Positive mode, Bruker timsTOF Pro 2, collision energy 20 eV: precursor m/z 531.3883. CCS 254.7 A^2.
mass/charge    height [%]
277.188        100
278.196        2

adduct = [2M+Na]+
neutral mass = 254.1994
formula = C14H26N2O2
